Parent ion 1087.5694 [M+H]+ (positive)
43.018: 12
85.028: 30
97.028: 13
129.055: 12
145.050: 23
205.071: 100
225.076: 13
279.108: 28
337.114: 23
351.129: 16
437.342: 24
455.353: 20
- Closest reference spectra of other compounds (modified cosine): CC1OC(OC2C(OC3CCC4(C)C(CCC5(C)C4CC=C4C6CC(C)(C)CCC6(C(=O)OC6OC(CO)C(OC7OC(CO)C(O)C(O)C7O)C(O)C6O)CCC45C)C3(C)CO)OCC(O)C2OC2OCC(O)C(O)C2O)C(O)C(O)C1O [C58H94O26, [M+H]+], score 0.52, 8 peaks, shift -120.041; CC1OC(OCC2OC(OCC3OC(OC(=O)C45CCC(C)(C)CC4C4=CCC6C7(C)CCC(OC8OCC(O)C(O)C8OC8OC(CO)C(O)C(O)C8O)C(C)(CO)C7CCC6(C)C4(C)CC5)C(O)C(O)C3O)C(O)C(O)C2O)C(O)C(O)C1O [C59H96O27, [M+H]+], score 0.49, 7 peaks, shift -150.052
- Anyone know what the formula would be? C54H86O22
- Can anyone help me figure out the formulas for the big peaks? 437.342 C30H45O2+, 279.108 C11H19O8+, 205.071 C8H13O6+, 145.050 C6H9O4+, 85.028 C4H5O2+
- Identify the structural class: Terpene glycosides
- Any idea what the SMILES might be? CC(=O)OC1C(O)COC(OC2C(C)OC(OC3C(OC4C(OC5CCC6(C)C(CCC7(C)C6CC=C6C8CC(C)(C)CCC8(C(=O)O)CCC67C)C5(C)CO)OC(CO)C(O)C4O)OCC(O)C3O)C(O)C2O)C1O
- Which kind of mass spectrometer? Orbitrap ID-X, MSn scans merged into one pseudo-MS2
- Energy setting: NCE 15/20/40/60 merged
